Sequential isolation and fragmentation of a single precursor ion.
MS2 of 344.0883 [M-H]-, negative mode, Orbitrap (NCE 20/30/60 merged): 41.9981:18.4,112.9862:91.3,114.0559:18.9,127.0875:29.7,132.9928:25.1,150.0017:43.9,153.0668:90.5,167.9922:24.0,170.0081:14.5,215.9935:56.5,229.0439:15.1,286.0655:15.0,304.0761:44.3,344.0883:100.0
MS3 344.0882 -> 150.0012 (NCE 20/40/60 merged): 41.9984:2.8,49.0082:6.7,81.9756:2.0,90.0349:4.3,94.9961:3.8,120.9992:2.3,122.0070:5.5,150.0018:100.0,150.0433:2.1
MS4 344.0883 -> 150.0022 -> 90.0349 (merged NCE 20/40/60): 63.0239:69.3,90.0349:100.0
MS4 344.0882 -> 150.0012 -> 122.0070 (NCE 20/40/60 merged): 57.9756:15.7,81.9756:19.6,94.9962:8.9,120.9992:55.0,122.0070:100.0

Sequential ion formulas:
C14H16F2N3O3S- -(C7H12F2N2O2)-> C7H4NOS- -(COS)-> C6H4N-
Formula	C14H17F2N3O3S
Smiles	CNC(=O)C1CCCN1C(=O)CNC(=O)c1ccsc1C(F)F
